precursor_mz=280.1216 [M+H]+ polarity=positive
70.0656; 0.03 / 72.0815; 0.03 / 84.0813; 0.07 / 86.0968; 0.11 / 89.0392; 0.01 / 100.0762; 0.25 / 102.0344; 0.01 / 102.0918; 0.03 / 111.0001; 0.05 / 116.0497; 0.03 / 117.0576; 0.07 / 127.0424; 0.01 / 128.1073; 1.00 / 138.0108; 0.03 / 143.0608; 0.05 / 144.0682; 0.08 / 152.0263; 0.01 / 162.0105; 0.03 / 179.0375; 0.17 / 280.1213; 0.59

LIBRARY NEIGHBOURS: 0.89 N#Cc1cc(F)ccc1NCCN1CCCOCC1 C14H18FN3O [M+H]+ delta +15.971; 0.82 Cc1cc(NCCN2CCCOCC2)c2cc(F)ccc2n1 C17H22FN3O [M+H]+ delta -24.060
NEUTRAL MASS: 279.1138
FORMULA: C14H18ClN3O
FRAGMENTS: 179.0375 C9H8ClN2+, 144.0682 C9H8N2+, 143.0608 C9H7N2+, 128.1073 C7H14NO+, 117.0576 C8H7N+, 100.0762 C5H10NO+, 86.0968 C5H12N+, 84.0813 C5H10N+
GROUPS: tertiary amine; aniline nitrogen; nitrile; benzene ring; aryl chloride
SMILES: c1cc(Cl)cc(NCCN2CCCOCC2)c1C#N
INSTRUMENT: Bruker timsTOF Pro 2
COLLISION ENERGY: 20/40/60 eV combined
CCS: 162.6
